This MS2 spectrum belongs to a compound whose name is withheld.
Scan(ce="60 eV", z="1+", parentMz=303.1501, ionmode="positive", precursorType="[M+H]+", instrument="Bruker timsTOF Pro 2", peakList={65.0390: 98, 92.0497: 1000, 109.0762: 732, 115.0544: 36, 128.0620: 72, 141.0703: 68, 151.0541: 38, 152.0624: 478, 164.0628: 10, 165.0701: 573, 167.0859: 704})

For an [M+H]+ ion, the uncharged species has mass 303.1501 - 1.0073 = 302.1428 Da.
Accurate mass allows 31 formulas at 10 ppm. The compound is C20H18N2O (+3.0 ppm, 13 rings plus double bonds).
Here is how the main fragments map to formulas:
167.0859 C13H11+, loss of C7H8N2O
165.0701 C13H9+, loss of C7H10N2O
152.0624 C12H8+, loss of C8H11N2O
151.0541 C12H7+, loss of C8H12N2O
109.0762 C6H9N2+, loss of C14H10O
92.0497 C6H6N+, loss of C14H13NO
Assign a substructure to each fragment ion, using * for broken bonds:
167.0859 *Cc1ccc(-c2ccccc2)cc1
165.0701 *Cc1ccc(-c2ccccc2)cc1
152.0624 *c1ccc(-c2ccccc2)cc1
151.0541 *c1ccc(-c2ccccc2)cc1
Confirmed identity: 2-{[1,1'-biphenyl]-4-yl}-N-(4-methylpyridin-2-yl)acetamide, C20H18N2O, c1cccc(-c2ccc(CC(=O)Nc3cc(C)ccn3)cc2)c1
